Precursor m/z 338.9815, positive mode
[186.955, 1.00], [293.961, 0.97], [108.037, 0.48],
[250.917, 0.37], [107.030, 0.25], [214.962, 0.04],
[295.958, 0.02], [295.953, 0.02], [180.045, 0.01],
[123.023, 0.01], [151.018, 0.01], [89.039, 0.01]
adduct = [M+H]+
formula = C10H12BrFN2O3S
precursor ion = C10H13BrFN2O3S+
fragments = 293.961 C9H10BrFNO2S+, 250.917 C7H5BrFO2S+, 186.955 C7H5BrF+, 108.037 C7H5F+, 107.030 C7H4F+
neutral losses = CH3NO (formamide (or NH3 + CO)) to 293.961
smiles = Cc1cc(F)c(Br)cc1S(=O)(=O)NC(C)C(N)=O
instrument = Bruker timsTOF Pro 2
collision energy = stepped 20/40/60 eV
ccs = 165.4
